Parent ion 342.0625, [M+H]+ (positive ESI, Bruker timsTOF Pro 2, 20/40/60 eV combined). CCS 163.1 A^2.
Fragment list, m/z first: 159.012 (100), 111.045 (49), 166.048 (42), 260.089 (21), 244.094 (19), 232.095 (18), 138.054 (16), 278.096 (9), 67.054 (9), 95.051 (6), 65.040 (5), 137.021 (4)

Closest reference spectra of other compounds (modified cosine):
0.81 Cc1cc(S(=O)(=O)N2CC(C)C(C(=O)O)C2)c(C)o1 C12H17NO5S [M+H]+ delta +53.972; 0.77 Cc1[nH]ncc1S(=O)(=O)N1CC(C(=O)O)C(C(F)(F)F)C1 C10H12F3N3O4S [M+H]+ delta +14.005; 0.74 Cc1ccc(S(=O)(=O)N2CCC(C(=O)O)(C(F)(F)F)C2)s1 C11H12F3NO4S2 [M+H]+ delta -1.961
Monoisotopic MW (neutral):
341.0545
What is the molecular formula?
C12H14F3NO5S
State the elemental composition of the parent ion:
C12H15F3NO5S+
Interpreted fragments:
166.048 C6H7F3NO+, 137.021 C5H4F3O+, 67.054 C5H7+
Which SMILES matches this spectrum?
Cc1cc(S(=O)(=O)N2CC(C(=O)O)C(C(F)(F)F)C2)c(C)o1
